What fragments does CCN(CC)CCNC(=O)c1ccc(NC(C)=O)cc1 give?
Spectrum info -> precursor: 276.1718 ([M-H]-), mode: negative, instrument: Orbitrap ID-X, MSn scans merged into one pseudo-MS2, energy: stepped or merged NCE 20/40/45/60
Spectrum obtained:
92.050 0.62
133.053 0.15
134.024 0.06
134.061 0.16
147.056 0.58
189.066 0.69
234.160 0.41
276.171 1.00
